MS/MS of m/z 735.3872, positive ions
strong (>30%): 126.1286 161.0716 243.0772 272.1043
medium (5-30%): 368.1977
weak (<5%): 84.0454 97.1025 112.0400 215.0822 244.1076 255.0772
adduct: [2M+H]+
formula: C21H25N3O3
smiles: CC1CCC(N2CC(C(=O)Nc3ccc(-c4cnco4)cc3)CC2=O)CC1
instrument: Bruker timsTOF Pro 2
collision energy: 60 eV
ccs: 285.7
